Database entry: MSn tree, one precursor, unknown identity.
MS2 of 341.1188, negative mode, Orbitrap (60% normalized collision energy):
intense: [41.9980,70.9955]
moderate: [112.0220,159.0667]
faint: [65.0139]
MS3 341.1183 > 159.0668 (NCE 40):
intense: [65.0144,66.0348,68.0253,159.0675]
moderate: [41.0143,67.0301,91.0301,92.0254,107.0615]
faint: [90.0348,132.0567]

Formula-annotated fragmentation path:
C16H17N6OS- -(C8H10N2OS)-> C8H7N4-
- Which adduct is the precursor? [M-H]-
- Give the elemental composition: C16H18N6OS
- Structure, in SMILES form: Cc1nc(C)c(C(=O)NCCNc2cc(-n3cccc3)ncn2)s1
